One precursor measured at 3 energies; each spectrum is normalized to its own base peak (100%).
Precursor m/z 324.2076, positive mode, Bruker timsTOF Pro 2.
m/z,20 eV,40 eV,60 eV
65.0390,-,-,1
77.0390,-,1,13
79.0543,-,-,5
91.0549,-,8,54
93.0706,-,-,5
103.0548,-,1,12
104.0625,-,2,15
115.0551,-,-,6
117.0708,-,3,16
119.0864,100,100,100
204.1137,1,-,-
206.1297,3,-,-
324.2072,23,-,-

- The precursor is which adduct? [M+H]+
- Label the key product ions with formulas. 119.0864 C9H11+; 117.0708 C9H9+; 104.0625 C8H8+; 103.0548 C8H7+; 91.0549 C7H7+; 77.0390 C6H5+
- Neutral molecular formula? C20H25N3O
- Suggested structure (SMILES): Cc1ccc(CN2CCCN(C(=O)c3ccncc3)CC2)c(C)c1
- Give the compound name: 1-[(2,4-dimethylphenyl)methyl]-4-(pyridine-4-carbonyl)-1,4-diazepane
